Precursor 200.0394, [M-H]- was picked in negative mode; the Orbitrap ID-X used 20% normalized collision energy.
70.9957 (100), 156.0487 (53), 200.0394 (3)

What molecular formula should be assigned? C8H11NO3S. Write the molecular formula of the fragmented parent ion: C8H10NO3S-. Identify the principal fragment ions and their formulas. 156.0487 C7H10NOS-. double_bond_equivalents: 4. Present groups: carboxylic acid, methoxy, thiazole. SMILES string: COC(C)c1nc(C)c(C(=O)O)s1.
